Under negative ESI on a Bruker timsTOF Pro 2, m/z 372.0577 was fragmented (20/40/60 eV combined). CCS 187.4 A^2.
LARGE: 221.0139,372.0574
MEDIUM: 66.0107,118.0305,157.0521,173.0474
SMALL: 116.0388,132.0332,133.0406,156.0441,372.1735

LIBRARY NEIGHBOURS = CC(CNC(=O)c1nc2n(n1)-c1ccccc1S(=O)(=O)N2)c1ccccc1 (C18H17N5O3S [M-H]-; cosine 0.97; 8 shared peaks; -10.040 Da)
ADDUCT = [M-H]-
FORMULA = C16H12FN5O3S
FRAGMENTS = 221.0139 C8H5N4O2S-, 157.0521 C8H5N4-, 66.0107 C2N3-
GROUPS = amide; sulfonamide; benzene ring; aryl fluoride
SMILES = O=C(NCc1ccccc1F)c1nc2n(n1)-c1ccccc1S(=O)(=O)N2
